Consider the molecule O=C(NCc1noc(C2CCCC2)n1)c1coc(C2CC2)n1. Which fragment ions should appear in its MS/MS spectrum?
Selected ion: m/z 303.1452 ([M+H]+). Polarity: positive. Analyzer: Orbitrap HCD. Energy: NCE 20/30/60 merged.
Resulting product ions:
53.038 = 283; 69.070 = 146; 80.049 = 191; 108.044 = 42; 136.039 = 45; 154.050 = 1000; 165.066 = 586; 169.097 = 47; 189.077 = 100; 207.088 = 263; 285.135 = 110; 303.145 = 336
